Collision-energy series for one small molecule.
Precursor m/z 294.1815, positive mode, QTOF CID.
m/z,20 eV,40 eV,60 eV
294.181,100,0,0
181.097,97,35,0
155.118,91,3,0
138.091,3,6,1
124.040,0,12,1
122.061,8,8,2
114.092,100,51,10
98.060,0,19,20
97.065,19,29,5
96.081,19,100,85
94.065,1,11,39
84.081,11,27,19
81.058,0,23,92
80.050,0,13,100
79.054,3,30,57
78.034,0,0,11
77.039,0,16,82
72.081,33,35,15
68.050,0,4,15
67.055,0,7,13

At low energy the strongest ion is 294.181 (C15H24N3O3+), but at high energy 80.050 (C5H6N+) outgrows it.
{"adduct": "[M+H]+", "fragments": "181.097 C9H13N2O2+, 155.118 C8H15N2O+, 124.040 C6H6NO2+, 114.092 C6H12NO+, 98.060 C5H8NO+, 97.065 C6H9O+, 96.081 C6H10N+, 94.065 C6H8N+", "formula": "C15H23N3O3", "smiles": "C=CC1OCCC1NC(=O)NCC1CC(=O)N(C2CC2)C1"}
